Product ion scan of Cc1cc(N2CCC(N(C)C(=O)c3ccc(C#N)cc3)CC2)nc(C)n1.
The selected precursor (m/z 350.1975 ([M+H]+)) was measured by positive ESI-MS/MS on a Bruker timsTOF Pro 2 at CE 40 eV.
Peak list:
    107.0607 | 27 [C6H7N2+]
    130.0291 | 178 [C8H4NO+]
    136.0873 | 944 [C7H10N3+]
    150.1029 | 22 [C8H12N3+]
    162.1033 | 97 [C9H12N3+]
    190.1343 | 1000 [C11H16N3+]
    199.0873 | 32 [C12H11N2O+]
    227.1189 | 62 [C14H15N2O+]
    350.1988 | 550 [C20H24N5O+]
CCS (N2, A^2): 195.7
